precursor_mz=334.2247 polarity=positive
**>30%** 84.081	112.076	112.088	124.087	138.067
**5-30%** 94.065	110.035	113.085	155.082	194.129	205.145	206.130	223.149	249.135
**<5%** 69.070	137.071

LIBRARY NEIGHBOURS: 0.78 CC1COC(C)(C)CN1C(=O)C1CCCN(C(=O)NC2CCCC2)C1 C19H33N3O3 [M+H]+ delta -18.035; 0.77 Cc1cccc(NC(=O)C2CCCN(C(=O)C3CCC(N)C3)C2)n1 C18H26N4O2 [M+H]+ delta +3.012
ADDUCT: [M+H]+
NEUTRAL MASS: 333.2165
CANDIDATE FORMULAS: C16H32ClN3O2 (-2.6 ppm), C17H27N5O2 (+2.8 ppm), C12H27F4N5O (+6.8 ppm), C16H31NO6 (+6.9 ppm), C14H31N5O2S (-7.3 ppm); 12 CHNOPSFCl formulas within 10 ppm
FORMULA: C17H27N5O2
FRAGMENTS: 138.067 C6H8N3O+; 124.087 C6H10N3+; 112.088 C5H10N3+; 112.076 C6H10NO+; 84.081 C5H10N+
DIAGNOSTIC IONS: 84.081 = tetrahydropyridinium (piperidine type)
GROUPS: amide, urea, piperidine, pyrazole
SMILES: CCc1cc(NC(=O)C2CCCN(C(=O)NC3CCCC3)C2)[nH]n1
INSTRUMENT: Bruker timsTOF Pro 2
COLLISION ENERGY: 40 eV
CCS: 185.0
